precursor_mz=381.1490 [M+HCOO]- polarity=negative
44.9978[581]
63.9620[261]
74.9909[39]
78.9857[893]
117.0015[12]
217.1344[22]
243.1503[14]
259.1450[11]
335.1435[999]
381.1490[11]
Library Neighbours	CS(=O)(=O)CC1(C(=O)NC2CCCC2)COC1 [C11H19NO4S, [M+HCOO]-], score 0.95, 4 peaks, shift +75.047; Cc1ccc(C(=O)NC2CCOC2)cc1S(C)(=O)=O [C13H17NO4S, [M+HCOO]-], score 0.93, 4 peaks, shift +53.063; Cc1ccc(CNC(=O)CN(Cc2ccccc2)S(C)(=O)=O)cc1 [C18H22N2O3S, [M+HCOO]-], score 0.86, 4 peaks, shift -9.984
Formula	C17H24N2O3S
Precursor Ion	C18H25N2O5S-
Fragments	335.1435 C17H23N2O3S-; 78.9857 CH3O2S-; 63.9620 O2S-
Groups	sulfone; urea; benzene ring; piperidine
Smiles	O=C(NC1CCS(=O)(=O)C1)N1CCC(Cc2ccccc2)CC1
Name	4-benzyl-N-(1,1-dioxo-1lambda6-thiolan-3-yl)piperidine-1-carboxamide
Instrument	Orbitrap ID-X, MSn scans merged into one pseudo-MS2
Collision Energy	NCE 15/20/40/60 merged
